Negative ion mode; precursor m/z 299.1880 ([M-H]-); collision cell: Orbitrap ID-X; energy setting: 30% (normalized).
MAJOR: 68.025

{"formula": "C17H24N4O", "smiles": "CCCc1ccc(C(=O)NC(Cn2ccnn2)C(C)C)cc1"}
